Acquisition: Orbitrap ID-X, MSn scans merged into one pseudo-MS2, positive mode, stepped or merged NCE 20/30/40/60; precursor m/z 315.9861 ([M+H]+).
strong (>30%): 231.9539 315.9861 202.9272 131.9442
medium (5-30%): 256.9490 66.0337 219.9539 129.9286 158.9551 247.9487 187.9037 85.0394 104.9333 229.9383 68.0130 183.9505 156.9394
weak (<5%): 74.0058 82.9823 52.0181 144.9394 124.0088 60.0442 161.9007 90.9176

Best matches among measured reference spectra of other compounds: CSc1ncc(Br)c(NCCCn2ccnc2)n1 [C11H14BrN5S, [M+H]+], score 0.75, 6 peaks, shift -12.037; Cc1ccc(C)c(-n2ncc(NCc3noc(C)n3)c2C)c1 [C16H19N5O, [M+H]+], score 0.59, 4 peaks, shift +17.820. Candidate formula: C9H10BrN5OS. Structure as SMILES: c1(C)nnc(CNc2nc(SC)ncc2Br)o1.
